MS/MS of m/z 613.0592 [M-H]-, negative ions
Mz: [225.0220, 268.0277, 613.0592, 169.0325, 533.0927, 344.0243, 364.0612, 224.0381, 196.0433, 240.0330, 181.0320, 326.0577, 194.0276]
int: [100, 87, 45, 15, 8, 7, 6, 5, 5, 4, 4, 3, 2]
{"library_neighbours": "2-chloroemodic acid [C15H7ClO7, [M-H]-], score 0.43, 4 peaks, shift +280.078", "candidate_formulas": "C22H20ClF5N4O7S (+0.5 ppm), C29H24Cl2N2O7S (-2.7 ppm), C29H20ClN6O4PS (-4.6 ppm), C20H24Cl2F4N2O11 (-4.6 ppm), C30H15F5O9 (+4.6 ppm); 589 CHNOPSFCl formulas within 5 ppm", "formula": "C29H24Cl2N2O7S", "fragments": "533.0927 C28H22ClN2O5S-; 344.0243 C18H12Cl2NO2-; 268.0277 C11H10NO5S-; 240.0330 C10H10NO4S-; 224.0381 C10H10NO3S-; 196.0433 C9H10NO2S-; 169.0325 C8H9O2S-", "class": "Carboxylic acids and derivatives / Amino acids, peptides, and analogues", "smiles": "S(C)(=O)(=O)c1cccc(CC(NC(=O)c2c(Cl)cc3c(c2Cl)CCN(C(=O)c2ccc4ccoc4c2)C3)C(=O)O)c1", "name": "Lifitegrast", "instrument": "Orbitrap ID-X", "collision_energy": "NCE 20%"}
